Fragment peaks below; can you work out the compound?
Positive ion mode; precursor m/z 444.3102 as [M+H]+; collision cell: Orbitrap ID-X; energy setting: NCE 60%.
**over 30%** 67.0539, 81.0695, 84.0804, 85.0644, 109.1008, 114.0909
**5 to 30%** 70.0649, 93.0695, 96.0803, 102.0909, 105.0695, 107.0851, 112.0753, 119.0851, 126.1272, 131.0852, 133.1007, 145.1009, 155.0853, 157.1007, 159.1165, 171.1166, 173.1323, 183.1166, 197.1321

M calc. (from [M+H]+): 444.3102 - 1.0073 = 443.3029 Da
A 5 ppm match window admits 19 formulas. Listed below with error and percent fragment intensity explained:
C21H42N5O3P +0.9 ppm, 91%
C27H41NO4 -1.4 ppm, 100%
C23H37N7O2 +4.6 ppm, 100%
While C27H41NO4 and C23H37N7O2 explain an equal share of the peaks, the assignment goes to C27H41NO4 (-1.4 ppm, RDBE 8).
Formulas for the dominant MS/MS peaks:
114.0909 C6H12NO+, loss of C21H30O3
109.1008 C8H13+, loss of C19H29NO4
85.0644 C5H9O+, loss of C22H33NO3
84.0804 C5H10N+, loss of C22H32O4; tetrahydropyridinium (piperidine type)
67.0539 C5H7+, loss of C22H35NO4
Bond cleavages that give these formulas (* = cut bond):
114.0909 *OC1CC(C)CNC1*
So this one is Yibeissine, C27H41NO4, with SMILES C12CCC3(OC4CC(C)CNC4C3C)C(C)=C1C(O)C1C2CC(=O)C2CC(O)CCC21C.
